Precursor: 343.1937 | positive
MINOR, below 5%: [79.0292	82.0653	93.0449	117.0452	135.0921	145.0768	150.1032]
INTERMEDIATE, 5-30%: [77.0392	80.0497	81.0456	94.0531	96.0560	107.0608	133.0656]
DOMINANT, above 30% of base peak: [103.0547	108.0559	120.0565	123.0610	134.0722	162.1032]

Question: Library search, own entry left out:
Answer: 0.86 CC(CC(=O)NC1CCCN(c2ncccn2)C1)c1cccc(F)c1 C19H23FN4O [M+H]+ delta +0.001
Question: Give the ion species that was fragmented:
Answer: [M+H]+
Question: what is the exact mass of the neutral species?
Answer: 342.1856
Question: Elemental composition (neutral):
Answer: C19H23FN4O
Question: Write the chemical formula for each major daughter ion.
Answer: 133.0656 C9H9O+; 123.0610 C8H8F+; 108.0559 C5H6N3+; 107.0608 C6H7N2+; 103.0547 C8H7+
Question: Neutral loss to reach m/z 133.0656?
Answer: C10H15FN4
Question: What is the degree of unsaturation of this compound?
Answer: 10
Question: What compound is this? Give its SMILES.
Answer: CC(C(=O)N(C)C1CCCN(c2cccnn2)C1)c1cccc(F)c1
Question: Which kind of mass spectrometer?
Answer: Bruker timsTOF Pro 2
Question: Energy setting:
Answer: 60 eV
Question: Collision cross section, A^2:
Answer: 182.4
